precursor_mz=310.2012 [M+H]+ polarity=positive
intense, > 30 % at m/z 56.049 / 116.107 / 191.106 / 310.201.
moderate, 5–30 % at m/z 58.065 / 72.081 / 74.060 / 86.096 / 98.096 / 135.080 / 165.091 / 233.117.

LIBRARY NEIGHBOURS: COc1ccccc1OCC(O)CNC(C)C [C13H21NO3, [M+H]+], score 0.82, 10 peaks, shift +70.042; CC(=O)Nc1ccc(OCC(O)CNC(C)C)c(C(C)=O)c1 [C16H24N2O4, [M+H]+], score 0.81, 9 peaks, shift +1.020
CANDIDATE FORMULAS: C17H27NO4 (-0.3 ppm), C10H27N7O2S (-2.5 ppm), C14H28FNO5 (-4.0 ppm); 9 CHNOPSFCl formulas within 5 ppm
FORMULA: C17H27NO4
NAME: Metipranolol
SMILES: CC(=O)Oc1c(C)cc(OCC(O)CNC(C)C)c(C)c1C
INSTRUMENT: Orbitrap ID-X
COLLISION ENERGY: NCE 20/30/60 merged
